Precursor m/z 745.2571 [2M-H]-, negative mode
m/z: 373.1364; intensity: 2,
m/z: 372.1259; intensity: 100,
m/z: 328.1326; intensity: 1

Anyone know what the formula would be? C20H20FNO5. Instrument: Bruker timsTOF Pro 2. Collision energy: 20 eV. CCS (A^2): 268.3.
